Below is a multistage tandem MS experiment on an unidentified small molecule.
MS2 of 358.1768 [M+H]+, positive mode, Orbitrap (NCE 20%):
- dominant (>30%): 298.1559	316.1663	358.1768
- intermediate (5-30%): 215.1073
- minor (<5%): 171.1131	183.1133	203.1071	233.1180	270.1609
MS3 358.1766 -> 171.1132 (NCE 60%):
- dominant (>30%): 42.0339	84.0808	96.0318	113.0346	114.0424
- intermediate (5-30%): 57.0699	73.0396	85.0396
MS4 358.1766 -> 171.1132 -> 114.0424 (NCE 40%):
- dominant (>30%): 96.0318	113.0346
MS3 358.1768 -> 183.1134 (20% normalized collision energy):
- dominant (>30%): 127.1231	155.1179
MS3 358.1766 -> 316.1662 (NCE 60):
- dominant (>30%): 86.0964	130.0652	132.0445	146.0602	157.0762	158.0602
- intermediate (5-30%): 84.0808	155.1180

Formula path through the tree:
C19H24N3O4+ -(C11H9NO2)-> C8H15N2O2+ -(C4H9)-> C4H6N2O2+
C19H24N3O4+ -(C10H9NO2)-> C9H15N2O2+
C19H24N3O4+ -(C2H2O)-> C17H22N3O3+
1. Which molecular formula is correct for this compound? C19H23N3O4
2. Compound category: Organoheterocyclic compounds > Indoles and derivatives > Pyrroloindoles
3. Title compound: Protubonine A
4. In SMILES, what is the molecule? CC(=O)N1c2ccccc2C2(O)CC3C(=O)NC(CC(C)C)C(=O)N3C12
